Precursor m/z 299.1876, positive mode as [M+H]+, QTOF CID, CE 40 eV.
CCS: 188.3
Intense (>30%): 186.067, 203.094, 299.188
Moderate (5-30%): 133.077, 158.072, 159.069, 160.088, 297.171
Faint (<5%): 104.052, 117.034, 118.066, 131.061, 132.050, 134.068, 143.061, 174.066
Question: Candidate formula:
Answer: C17H22N4O
Question: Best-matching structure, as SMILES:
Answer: Cc1cc(-n2cncn2)ccc1C(=O)NC1CCCC1(C)C
